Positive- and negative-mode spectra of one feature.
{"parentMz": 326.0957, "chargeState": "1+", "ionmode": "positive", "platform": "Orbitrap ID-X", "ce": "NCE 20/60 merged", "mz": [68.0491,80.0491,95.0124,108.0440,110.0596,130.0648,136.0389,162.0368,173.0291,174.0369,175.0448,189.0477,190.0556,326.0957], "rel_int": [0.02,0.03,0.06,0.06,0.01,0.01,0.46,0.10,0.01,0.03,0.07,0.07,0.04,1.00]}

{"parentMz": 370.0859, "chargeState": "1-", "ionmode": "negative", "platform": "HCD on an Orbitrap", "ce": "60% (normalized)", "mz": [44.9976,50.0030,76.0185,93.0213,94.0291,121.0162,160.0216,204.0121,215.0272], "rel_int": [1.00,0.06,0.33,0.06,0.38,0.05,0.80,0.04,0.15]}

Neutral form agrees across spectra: 325.0884 from 326.0957 as [M+H]+, 325.0877 from 370.0859 as [M+HCOO]-.
formula	C17H15N3O2S
fragments	from the [M+HCOO]- precursor, 215.0272 C11H7N2OS-; 160.0216 C9H6NS-; 94.0291 C5H4NO-; 93.0213 C5H3NO-; 76.0185 C5H2N-
smiles	COc1ccc(C(=O)NCc2ccnc(-c3cccs3)c2)cn1
